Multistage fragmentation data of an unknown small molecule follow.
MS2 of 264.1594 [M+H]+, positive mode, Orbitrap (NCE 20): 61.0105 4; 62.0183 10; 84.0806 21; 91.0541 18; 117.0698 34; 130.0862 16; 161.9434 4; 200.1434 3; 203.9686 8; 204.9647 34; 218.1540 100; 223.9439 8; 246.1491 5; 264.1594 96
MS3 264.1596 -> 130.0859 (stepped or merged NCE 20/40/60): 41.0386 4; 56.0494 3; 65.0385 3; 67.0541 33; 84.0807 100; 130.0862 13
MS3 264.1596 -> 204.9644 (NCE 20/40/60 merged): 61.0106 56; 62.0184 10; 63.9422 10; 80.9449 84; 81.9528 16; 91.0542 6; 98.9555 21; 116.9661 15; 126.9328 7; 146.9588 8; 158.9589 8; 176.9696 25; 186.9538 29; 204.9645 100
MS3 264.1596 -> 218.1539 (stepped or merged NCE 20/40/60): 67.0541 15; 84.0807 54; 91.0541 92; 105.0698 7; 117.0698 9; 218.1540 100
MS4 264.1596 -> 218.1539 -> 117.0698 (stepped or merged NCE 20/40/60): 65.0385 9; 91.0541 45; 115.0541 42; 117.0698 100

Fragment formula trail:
C15H22NO3+ -(C9H10O)-> C6H12NO2+
C15H22NO3+ -(CH2O2)-> C14H20NO+ -(C5H11NO)-> C9H9+
{"formula": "C15H21NO3", "smiles": "C(=O)(O)C1(NC(CO)Cc2ccccc2)CCCC1"}
